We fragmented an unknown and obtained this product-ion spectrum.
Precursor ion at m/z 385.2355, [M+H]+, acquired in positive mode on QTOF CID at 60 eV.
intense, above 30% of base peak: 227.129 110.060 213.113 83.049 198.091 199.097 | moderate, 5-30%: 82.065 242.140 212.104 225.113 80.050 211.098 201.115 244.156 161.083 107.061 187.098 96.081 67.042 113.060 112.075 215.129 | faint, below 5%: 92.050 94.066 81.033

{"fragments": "227.129 C13H15N4+, 213.113 C12H13N4+, 199.097 C11H11N4+, 110.060 C6H8NO+, 83.049 C5H7O+", "formula": "C20H28N6O2", "rdbe": "10", "groups": "amide; methoxy; secondary amine; piperidine; pyrrolidine; pyrazole; pyrimidine", "smiles": "COCC1(C(=O)N2CCC(c3nccc(-c4cnn(C)c4)n3)CC2)CCNC1"}
